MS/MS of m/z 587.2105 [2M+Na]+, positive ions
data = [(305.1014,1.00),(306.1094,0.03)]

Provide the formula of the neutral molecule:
C15H14N4O2
Instrument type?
Bruker timsTOF Pro 2
Which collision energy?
20 eV
CCS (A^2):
282.0
